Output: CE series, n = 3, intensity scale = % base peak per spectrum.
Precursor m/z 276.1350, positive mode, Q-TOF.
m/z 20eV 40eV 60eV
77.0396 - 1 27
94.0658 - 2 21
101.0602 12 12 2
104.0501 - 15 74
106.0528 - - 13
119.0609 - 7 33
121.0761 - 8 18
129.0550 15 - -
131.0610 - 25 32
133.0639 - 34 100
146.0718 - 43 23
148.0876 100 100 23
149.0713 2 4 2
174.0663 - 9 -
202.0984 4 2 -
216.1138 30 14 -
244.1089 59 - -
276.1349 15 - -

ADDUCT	[M+H]+
FRAGMENTS	244.1089 C13H14N3O2+; 216.1138 C12H14N3O+; 148.0876 C8H10N3+; 146.0718 C8H8N3+; 131.0610 C8H7N2+; 129.0550 C6H9O3+; 119.0609 C7H7N2+; 101.0602 C5H9O2+
FORMULA	C14H17N3O3
SMILES	c1c(NC(=O)CCCC(=O)OC)cc2[nH]ncc2c1C
